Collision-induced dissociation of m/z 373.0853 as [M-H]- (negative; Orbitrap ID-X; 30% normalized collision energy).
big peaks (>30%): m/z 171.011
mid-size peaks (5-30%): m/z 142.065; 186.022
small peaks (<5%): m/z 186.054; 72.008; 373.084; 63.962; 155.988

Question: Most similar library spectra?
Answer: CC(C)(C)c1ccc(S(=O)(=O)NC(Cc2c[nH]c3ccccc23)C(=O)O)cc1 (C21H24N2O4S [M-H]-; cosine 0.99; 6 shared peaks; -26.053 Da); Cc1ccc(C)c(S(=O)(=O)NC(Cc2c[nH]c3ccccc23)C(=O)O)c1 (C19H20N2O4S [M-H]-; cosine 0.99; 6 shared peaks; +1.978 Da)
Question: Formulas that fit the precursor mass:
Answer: C21H23ClS2 (-1.1 ppm), C16H20FO7P (-1.3 ppm), C18H18N2O5S (-2.9 ppm), C10H19FN4O8S (+4.8 ppm); 78 CHNOPSFCl formulas within 5 ppm
Question: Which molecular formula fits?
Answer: C18H18N2O5S
Question: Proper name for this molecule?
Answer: N-[(4-methoxyphenyl)sulfonyl]tryptophan
Question: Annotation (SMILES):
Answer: c1cc(OC)ccc1S(=O)(=O)NC(Cc1c[nH]c2ccccc12)C(=O)O
